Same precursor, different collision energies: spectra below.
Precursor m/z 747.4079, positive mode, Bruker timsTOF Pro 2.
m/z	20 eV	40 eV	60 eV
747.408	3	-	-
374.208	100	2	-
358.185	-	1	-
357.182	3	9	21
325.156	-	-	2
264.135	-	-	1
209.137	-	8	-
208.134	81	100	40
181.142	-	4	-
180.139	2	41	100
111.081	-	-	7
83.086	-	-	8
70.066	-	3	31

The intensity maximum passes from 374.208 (C20H28N3O4+) at low energy to 180.139 (C11H18NO+) at high energy.
Question: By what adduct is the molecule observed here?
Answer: [2M+H]+
Question: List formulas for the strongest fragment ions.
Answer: 374.208 C20H28N3O4+; 208.134 C12H18NO2+; 180.139 C11H18NO+; 70.066 C4H8N+
Question: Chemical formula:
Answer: C20H27N3O4
Question: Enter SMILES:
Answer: COc1ccc(C(N)=O)cc1NC(=O)C1CCCN1C(=O)C1CCCCC1
Question: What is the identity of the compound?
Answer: N-(5-carbamoyl-2-methoxyphenyl)-1-cyclohexanecarbonylpyrrolidine-2-carboxamide
